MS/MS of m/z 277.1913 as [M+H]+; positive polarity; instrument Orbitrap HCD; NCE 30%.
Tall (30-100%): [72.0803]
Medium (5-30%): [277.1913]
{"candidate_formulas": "C16H24N2O2 (+0.9 ppm), C9H24N8S (-1.6 ppm), C13H25FN2O3 (-3.2 ppm), C11H25ClN6 (+4.0 ppm)", "formula": "C16H24N2O2", "fragments": "72.0803 C4H10N+", "smiles": "CN(C)CCOc1cccc(NC(=O)C2CCCC2)c1"}
